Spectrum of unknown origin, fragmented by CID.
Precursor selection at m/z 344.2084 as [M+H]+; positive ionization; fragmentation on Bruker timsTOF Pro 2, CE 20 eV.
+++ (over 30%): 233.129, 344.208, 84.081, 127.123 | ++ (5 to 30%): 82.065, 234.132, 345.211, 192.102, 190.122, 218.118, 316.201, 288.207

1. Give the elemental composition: C18H25N5O2
2. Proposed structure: CCOc1ccc(NC(=O)c2nnn(C3CCNCC3)c2C)cc1C
